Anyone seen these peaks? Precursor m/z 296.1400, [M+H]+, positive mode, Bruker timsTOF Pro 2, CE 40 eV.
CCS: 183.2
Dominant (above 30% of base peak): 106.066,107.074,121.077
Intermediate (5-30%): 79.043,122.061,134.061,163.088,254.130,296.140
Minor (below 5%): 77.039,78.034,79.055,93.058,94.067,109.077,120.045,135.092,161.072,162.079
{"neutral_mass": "295.1321", "formula": "C17H17N3O2", "smiles": "CC(C(=O)Nc1ccc2c(c1)NC(=O)CC2)c1cccnc1"}
